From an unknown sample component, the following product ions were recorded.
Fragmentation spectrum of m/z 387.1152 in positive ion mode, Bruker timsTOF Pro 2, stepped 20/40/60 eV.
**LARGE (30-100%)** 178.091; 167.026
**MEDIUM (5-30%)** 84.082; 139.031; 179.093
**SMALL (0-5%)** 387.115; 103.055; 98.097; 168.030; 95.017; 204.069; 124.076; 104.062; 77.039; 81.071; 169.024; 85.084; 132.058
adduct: [M+H]+
formula: C17H23ClN2O4S
groups: sulfone; urea; benzene ring; piperidine; aryl chloride
smiles: CS(=O)(=O)CC1CCCCN1C(=O)NCc1cc(Cl)cc2c1OCC2
